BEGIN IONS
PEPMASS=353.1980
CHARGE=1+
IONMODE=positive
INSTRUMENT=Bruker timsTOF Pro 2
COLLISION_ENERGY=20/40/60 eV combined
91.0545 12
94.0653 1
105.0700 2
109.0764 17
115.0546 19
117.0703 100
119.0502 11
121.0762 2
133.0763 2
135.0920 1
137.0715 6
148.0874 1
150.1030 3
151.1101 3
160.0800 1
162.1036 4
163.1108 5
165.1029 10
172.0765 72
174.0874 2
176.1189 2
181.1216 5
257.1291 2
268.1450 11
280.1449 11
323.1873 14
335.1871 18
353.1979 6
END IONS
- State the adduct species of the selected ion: [M+H]+
- Elemental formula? C20H24N4O2
- In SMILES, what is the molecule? Cc1ccc(-c2cnc(CNC3CCOC3c3cn(C)nc3C)o2)cc1
